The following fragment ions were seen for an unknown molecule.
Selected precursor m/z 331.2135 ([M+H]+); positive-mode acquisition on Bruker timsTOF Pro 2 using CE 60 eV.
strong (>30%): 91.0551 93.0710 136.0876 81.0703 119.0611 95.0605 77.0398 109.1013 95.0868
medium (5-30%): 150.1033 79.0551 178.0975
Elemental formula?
C18H26N4O2
Structure, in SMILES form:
CC1CCC(=CC(=O)NC2CCC(=O)NC2c2ccnn2C)CC1
